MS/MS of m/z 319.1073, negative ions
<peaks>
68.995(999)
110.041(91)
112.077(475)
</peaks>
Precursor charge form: [M-H]-. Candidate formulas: C14H16F4N2O2 (-0.7 ppm), C12H21FN4OS2 (+1.5 ppm), C13H21ClN2O5 (+2.1 ppm); 31 CHNOPSFCl formulas within 5 ppm. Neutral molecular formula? C14H16F4N2O2. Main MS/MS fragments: 112.077 C6H10NO-, 110.041 C6H5FN-, 68.995 CF3-. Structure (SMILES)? O=C(Nc1cccc(F)c1)N1CCC(C(O)C(F)(F)F)CC1. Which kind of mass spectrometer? Orbitrap ID-X. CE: NCE 60%.
